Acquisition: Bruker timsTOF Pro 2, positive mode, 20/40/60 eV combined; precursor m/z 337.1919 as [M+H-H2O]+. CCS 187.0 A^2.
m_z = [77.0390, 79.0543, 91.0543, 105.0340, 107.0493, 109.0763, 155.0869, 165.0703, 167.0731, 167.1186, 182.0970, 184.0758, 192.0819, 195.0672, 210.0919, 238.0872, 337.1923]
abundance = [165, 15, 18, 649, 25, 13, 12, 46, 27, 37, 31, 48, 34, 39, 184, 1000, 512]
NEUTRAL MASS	354.1943
PRECURSOR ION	C21H25N2O2+
FRAGMENTS	238.0872 C15H12NO2+, 210.0919 C14H12NO+, 184.0758 C12H10NO+, 105.0340 C7H5O+, 77.0390 C6H5+
DIAGNOSTIC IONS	105.0340 = benzoyl, 77.0390 = phenyl
FORMULA	C21H26N2O3
RDBE	10
GROUPS	amide; alcohol; benzene ring
SMILES	CCN(CC(C)(C)O)C(=O)c1ccc(C)c(NC(=O)c2ccccc2)c1
